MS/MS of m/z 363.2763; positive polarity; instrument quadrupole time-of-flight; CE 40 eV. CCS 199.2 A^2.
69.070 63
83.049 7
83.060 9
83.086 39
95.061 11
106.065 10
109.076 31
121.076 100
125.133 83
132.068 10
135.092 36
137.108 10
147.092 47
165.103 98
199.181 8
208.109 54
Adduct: [M+H]+
Formula: C20H34N4O2
Smiles: CN(C(=O)NC1CCOC(c2ccnn2C)C1)C1CCCC1C(C)(C)C
